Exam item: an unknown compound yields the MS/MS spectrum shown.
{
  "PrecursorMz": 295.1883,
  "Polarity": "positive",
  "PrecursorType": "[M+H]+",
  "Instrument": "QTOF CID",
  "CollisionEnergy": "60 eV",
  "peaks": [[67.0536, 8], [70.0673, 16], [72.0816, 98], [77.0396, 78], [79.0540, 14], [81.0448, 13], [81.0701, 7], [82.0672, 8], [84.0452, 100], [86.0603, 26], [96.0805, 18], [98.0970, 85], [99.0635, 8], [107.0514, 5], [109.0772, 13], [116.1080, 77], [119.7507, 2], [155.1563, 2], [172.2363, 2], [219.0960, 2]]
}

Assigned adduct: [M+H]+. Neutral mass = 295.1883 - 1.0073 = 294.1810 Da.
At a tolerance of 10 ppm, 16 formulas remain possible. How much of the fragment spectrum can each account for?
C10H23FN6O3 -1.8 ppm, 73%
C13H22N6O2 +2.0 ppm, 93%
C11H27N4O3P -3.6 ppm, 72%
C8H23ClN10 +4.9 ppm, 72%
C10H26N6O2S -9.4 ppm, 72%
C13H22N6O2 was retained as the molecular formula: +2.0 ppm, RDBE 6, best fragment agreement.
Explained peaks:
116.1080 C6H14NO+, loss of C7H9N5O
98.0970 C6H12N+, loss of C7H11N5O2
96.0805 C6H10N+, loss of C7H13N5O2
86.0603 C4H8NO+, loss of C9H15N5O
84.0452 C4H6NO+, loss of C9H17N5O
72.0816 C4H10N+, loss of C9H13N5O2
70.0673 C4H8N+, loss of C9H15N5O2
With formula C13H22N6O2, the structure that explains the spectrum is CC1CN(C(=O)NCc2nnnn2CC2CC2)CCCO1.
Similar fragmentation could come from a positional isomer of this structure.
